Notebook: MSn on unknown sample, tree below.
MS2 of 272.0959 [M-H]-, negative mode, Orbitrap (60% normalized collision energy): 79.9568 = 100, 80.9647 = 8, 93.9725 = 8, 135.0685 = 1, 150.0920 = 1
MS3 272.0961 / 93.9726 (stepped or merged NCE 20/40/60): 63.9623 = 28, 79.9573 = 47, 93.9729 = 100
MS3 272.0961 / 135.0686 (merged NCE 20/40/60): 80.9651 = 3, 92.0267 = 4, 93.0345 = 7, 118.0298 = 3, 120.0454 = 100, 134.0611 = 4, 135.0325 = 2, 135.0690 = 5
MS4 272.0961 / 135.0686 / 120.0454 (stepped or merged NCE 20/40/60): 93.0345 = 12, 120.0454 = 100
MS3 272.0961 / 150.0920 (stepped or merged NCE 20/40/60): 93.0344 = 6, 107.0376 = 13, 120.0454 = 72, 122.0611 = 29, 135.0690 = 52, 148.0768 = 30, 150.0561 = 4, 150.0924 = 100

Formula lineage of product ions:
C12H18NO4S-, minus C11H16NO gives CH2O3S-
C12H18NO4S-, minus C4H9O3S gives C8H9NO-, minus CH3 gives C7H6NO-
C12H18NO4S-, minus C3H6O3S gives C9H12NO-
What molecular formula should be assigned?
C12H19NO4S
Inferred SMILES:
CCN(CCCS(=O)(=O)O)c1cccc(OC)c1
